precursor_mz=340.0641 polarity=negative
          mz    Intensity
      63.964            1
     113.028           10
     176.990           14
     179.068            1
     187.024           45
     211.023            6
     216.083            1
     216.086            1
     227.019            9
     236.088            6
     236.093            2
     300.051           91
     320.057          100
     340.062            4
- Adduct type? [M-H]-
- State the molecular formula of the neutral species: C13H15F4NO3S
- Precursor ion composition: C13H14F4NO3S-
- Peak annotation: 320.057 C13H13F3NO3S-; 300.051 C13H12F2NO3S-; 187.024 C8H8FO2S-
- Please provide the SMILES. CC(c1ccc(F)cc1)S(=O)(=O)CC(=O)N(C)CC(F)(F)F
- Instrument: Bruker timsTOF Pro 2
- CE: 20 eV
- CCS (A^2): 167.4
